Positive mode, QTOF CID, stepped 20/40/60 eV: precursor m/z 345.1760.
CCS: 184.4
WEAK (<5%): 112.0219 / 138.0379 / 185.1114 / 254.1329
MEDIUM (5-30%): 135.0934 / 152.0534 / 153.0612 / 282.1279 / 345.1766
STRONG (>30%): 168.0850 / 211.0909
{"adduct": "[M+H]+", "formula": "C15H25FN4O2S", "smiles": "CC(NC(=O)NC(C)c1nc(C(C)(C)C)cs1)C(=O)NCCF"}
